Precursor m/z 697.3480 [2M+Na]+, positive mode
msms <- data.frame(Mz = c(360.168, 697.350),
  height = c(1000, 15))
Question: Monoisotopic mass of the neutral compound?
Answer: 337.1790
Question: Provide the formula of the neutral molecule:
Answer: C20H23N3O2
Question: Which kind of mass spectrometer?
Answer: Bruker timsTOF Pro 2
Question: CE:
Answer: 20 eV
Question: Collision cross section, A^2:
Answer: 270.6
